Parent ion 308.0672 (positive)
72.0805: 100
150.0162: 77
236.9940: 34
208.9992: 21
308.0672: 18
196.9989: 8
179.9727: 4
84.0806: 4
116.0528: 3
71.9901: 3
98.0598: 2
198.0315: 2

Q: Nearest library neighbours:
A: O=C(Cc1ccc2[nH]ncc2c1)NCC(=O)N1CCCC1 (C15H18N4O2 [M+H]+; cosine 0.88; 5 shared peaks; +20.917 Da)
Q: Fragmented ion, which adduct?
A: [M+H]+
Q: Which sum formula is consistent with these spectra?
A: C11H12F3N3O2S
Q: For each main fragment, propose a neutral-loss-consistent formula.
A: 236.9940 C7H4F3N2O2S+; 208.9992 C6H4F3N2OS+; 196.9989 C5H4F3N2OS+; 179.9727 C5HF3NOS+; 72.0805 C4H10N+
Q: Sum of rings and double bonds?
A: 6
Q: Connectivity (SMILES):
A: C(=O)(CSc1nc(=O)cc(C(F)(F)F)[nH]1)N1CCCC1
Q: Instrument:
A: Orbitrap ID-X
Q: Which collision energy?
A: NCE 20/30/60 merged
